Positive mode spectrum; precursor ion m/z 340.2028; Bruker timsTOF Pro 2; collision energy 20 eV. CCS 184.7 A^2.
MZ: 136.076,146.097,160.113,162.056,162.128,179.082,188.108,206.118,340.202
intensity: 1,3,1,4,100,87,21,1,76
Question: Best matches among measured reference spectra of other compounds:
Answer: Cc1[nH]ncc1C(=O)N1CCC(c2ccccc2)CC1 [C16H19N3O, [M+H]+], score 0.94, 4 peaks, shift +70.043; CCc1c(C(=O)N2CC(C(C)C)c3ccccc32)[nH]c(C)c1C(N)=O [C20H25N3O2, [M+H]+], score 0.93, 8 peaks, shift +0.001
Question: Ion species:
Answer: [M+H]+
Question: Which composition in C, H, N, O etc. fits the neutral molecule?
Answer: C20H25N3O2
Question: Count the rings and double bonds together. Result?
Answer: 10
Question: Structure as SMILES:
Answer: CCc1c(C(=O)N2c3ccccc3C(C)(C)C2C)[nH]c(C)c1C(N)=O
